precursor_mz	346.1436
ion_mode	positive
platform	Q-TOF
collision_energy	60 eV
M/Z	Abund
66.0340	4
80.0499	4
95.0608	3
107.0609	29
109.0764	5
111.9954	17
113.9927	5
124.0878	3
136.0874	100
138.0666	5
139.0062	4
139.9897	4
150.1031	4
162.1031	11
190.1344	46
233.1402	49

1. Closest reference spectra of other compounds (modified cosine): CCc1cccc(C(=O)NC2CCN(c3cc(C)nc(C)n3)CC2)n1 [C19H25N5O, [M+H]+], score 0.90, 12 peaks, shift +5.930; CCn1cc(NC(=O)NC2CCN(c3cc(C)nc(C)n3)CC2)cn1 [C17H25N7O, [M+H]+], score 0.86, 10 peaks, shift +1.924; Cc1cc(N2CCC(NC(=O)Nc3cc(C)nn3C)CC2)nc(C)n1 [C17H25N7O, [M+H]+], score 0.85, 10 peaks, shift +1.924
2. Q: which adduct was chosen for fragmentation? [M+H]+
3. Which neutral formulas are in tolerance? C22H19NO3 (-0.5 ppm), C17H20ClN5O (+2.0 ppm), C15H24NO6P (+6.4 ppm), C20H16FN5 (-7.7 ppm), C17H25ClFNOS (+9.8 ppm); 65 CHNOPSFCl formulas within 10 ppm
4. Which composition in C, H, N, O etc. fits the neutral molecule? C17H20ClN5O
5. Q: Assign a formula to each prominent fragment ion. 233.1402 C12H17N4O+, 190.1344 C11H16N3+, 162.1031 C9H12N3+, 139.9897 C6H3ClNO+, 136.0874 C7H10N3+, 111.9954 C5H3ClN+, 109.0764 C6H9N2+, 107.0609 C6H7N2+
6. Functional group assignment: amide; pyridine; piperidine; pyrimidine; aryl chloride
7. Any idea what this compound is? 5-chloro-N-[1-(2,6-dimethylpyrimidin-4-yl)piperidin-4-yl]pyridine-2-carboxamide
8. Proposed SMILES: Cc1cc(N2CCC(NC(=O)c3ccc(Cl)cn3)CC2)nc(C)n1
